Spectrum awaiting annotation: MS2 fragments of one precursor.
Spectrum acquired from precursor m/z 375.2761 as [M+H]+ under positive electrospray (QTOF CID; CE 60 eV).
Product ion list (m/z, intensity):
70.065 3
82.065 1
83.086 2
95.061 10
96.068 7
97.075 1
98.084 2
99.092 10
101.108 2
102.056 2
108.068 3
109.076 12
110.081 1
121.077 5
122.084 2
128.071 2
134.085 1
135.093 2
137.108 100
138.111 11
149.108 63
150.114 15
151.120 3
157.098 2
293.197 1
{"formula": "C21H34N4O2", "groups": "amide; tertiary amine; piperazine; imidazole", "smiles": "Cc1nc2n(c1CN1CCN(C(=O)COC3CCCCC3)CC1)CCCC2"}
